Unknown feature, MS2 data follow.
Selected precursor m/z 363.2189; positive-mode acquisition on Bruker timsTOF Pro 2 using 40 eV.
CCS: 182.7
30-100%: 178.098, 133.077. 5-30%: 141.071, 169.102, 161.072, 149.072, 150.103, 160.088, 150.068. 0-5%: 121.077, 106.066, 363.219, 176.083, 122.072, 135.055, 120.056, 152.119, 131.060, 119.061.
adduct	[M+H]+
formula	C22H26N4O
smiles	c1c(CC(C)NC(=O)c2c[nH]nc2C2CCCNC2)ccc2ccccc12
name	N-[1-(naphthalen-2-yl)propan-2-yl]-3-(piperidin-3-yl)-1H-pyrazole-4-carboxamide
